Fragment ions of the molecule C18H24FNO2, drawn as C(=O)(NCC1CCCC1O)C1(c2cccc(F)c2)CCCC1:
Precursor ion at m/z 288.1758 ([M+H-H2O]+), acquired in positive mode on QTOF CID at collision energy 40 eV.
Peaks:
Small, up to 5% at m/z 67.0546 [C5H7+], 79.0543 [C6H7+], 98.0965 [C6H12N+].
Medium, 5 to 30% at m/z 81.0703 [C6H9+].
Large, over 30% at m/z 109.0452 [C7H6F+], 163.0922 [C11H12F+].
